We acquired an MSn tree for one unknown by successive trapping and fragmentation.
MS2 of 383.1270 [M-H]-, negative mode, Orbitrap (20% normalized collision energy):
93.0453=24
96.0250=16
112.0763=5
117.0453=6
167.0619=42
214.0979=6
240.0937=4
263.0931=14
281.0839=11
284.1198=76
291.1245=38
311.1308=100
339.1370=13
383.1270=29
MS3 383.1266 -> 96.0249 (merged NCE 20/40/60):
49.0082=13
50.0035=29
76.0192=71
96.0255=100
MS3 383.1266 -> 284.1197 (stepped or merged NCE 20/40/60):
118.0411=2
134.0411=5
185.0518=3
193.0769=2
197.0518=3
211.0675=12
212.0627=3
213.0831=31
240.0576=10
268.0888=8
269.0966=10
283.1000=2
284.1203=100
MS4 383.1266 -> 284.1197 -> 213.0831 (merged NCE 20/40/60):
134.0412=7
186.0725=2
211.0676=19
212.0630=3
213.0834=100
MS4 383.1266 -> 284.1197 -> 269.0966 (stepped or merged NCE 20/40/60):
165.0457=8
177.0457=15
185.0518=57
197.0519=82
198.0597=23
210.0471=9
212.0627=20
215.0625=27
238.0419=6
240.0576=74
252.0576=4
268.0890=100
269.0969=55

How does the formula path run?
C18H16FN6O3- -(C13H13N5O3)-> C5H3FN-
Formula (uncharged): C18H17FN6O3
Any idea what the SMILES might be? CCN(CCc1cn(-c2cncc(C(=O)O)c2)nn1)C(=O)c1cncc(F)c1
